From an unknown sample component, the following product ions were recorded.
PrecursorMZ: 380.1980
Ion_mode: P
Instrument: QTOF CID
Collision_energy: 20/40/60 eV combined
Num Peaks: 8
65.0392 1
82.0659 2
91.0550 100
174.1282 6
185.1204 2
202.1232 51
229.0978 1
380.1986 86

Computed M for [M+H]+: 380.1980 - 1.0073 = 379.1907
We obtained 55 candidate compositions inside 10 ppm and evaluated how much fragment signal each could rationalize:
C19H26FN3O4 0.0 ppm, 100%
C15H25N9OS +1.2 ppm, 100%
C20H30NO4P -1.4 ppm, 100%
C21H30ClNO3 -1.8 ppm, 100%
C22H25N3O3 +3.0 ppm, 100%
Explained-intensity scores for C22H25N3O3 and C19H26FN3O4 are indistinguishable; the molecular formula is C22H25N3O3 (+3.0 ppm, RDBE 12).
Subformula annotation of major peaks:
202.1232 C13H16NO+, loss of C9H10N2O2
174.1282 C12H16N+, loss of C10H10N2O3
91.0550 C7H7+, loss of C15H19N3O3; benzyl/tropylium
Which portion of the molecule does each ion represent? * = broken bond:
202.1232 *C(=O)C1CCN(Cc2ccccc2)CC1
174.1282 *C1CCN(Cc2ccccc2)CC1
91.0550 *Cc1ccccc1
Everything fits C(=O)(Nc1ccc2c(c1)N(C)C(=O)CO2)C1CCN(Cc2ccccc2)CC1, a C22H25N3O3 molecule.
